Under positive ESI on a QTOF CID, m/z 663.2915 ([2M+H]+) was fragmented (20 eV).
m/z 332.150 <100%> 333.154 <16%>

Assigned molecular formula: C18H21NO5. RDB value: 9.
